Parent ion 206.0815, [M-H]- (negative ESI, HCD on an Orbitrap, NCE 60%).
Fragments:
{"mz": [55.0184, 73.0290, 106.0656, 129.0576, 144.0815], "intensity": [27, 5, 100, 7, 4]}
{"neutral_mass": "207.0895", "formula": "C11H13NO3", "fragments": "129.0576 C9H7N-, 106.0656 C7H8N-, 55.0184 C3H3O-", "smiles": "CCC(=O)Nc1c(C)cccc1C(=O)O"}
